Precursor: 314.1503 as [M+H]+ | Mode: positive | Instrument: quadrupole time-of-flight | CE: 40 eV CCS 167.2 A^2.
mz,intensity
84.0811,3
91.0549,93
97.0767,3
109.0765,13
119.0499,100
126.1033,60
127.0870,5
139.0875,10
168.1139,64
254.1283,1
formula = C17H19N3O3
groups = amide, benzene ring, piperidine
smiles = Cc1nc(C2CCCN(C(=O)C3COc4ccccc43)C2)no1
